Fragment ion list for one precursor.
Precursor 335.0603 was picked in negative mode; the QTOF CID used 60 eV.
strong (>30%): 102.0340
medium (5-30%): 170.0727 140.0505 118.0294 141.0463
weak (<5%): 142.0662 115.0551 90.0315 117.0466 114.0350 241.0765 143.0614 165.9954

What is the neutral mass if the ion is [M-H]-? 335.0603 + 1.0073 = 336.0676 Da.
Formula: C17H12N4O2S, -1.5 ppm, RDBE 14 (one of 109 candidates at 10 ppm).
Assign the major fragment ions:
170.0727 C10H8N3-, loss of C7H3NO2S
140.0505 C10H6N-, loss of C7H5N3O2S
102.0340 C7H4N-, loss of C10H7N3O2S
Best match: 3-cyano-N-(6-phenylpyridazin-3-yl)benzene-1-sulfonamide (C17H12N4O2S), SMILES N#Cc1cccc(S(=O)(=O)Nc2ccc(-c3ccccc3)nn2)c1
